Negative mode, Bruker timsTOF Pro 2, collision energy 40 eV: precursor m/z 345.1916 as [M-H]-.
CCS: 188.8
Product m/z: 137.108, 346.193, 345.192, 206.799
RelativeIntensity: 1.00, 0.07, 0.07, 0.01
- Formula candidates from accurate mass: C16H25F3N4O (+2.4 ppm), C10H27FN6O6 (+3.7 ppm), C11H26N10OS (-6.6 ppm), C13H29F3N4OS (-7.3 ppm); 31 CHNOPSFCl formulas within 10 ppm
- What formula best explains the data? C16H25F3N4O
- 2D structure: CN1CC(NC(=O)c2cc(C(C)(C)C)nn2C)CCC1C(F)(F)F
- What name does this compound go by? 3-tert-butyl-1-methyl-N-[1-methyl-6-(trifluoromethyl)piperidin-3-yl]-1H-pyrazole-5-carboxamide
